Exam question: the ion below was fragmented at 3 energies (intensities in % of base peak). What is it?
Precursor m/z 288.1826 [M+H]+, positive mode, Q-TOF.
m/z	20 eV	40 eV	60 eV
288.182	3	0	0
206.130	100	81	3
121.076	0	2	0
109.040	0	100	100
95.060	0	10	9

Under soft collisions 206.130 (C11H16N3O+) leads; under hard collisions 109.040 (C5H5N2O+) leads.
For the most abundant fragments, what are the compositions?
206.130 C11H16N3O+; 109.040 C5H5N2O+
Based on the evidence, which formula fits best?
C15H21N5O
In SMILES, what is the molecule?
Cc1cnn(CC2CCCCN2C(=O)c2ccnn2C)c1
